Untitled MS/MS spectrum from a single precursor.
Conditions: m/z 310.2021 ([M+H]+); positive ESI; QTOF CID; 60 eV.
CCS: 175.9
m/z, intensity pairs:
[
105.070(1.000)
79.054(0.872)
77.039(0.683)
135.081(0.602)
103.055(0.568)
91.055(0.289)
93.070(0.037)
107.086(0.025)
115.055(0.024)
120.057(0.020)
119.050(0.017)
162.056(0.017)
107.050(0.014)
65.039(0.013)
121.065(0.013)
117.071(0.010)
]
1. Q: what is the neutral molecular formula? C17H27NO4
2. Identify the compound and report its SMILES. CCOCc1cc(CN2CC(OC)CC2CO)ccc1OC
